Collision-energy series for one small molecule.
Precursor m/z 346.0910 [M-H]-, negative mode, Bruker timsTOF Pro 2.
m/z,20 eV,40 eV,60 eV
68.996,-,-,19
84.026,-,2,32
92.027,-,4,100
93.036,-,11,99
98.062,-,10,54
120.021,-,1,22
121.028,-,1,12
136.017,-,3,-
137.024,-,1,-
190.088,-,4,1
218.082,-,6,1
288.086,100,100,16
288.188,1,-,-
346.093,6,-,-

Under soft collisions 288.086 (C13H13F3NO3-) leads; under hard collisions 92.027 (C6H4O-) leads.
FRAGMENTS: 288.086 C13H13F3NO3-; 121.028 C5H4F3-; 120.021 C7H4O2-; 98.062 C5H8NO-; 92.027 C6H4O-; 68.996 CF3-
FORMULA: C15H16F3NO5
SMILES: CC1CN(C(=O)c2ccc(OCC(=O)O)cc2)CC(C(F)(F)F)O1
